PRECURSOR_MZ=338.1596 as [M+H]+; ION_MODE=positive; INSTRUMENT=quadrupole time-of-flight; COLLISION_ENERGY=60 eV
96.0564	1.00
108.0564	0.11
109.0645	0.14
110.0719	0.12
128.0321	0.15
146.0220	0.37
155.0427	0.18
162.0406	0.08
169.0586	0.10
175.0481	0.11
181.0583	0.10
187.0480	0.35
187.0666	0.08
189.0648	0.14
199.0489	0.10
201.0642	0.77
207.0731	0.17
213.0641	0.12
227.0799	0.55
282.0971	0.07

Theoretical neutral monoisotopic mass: 337.1514
Give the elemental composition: C16H18F3N5
Assign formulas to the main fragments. 227.0799 C11H10F3N2+, 201.0642 C9H8F3N2+, 187.0480 C8H6F3N2+, 146.0220 C6H3F3N+, 96.0564 C4H6N3+
Identified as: 2-[4-(4-cyclopropyl-4H-1,2,4-triazol-3-yl)piperidin-1-yl]-6-(trifluoromethyl)pyridine
Report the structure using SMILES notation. FC(F)(F)c1cccc(N2CCC(c3nncn3C3CC3)CC2)n1
